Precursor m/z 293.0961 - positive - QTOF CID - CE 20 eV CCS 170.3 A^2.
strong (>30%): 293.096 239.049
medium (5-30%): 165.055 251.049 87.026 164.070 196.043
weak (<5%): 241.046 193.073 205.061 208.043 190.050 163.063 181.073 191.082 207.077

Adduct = [M+H]+
Formula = C14H16N2O3S
Groups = methoxy, thioether, benzene ring
Smiles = COc1cc(OC)cc(-c2nnc(SC3CCC3)o2)c1
